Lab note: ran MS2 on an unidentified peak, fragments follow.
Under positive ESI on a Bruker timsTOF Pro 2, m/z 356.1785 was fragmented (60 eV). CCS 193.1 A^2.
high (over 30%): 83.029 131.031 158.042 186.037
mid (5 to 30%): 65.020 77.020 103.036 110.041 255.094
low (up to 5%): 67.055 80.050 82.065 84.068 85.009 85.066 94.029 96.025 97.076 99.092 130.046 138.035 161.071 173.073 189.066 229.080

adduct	[M+H]+
formula	C17H23F2N3O3
smiles	O=C(c1ccnc(OCC(F)F)c1)N1CCN(CC2CCCO2)CC1
name	1-[2-(2,2-difluoroethoxy)pyridine-4-carbonyl]-4-[(oxolan-2-yl)methyl]piperazine
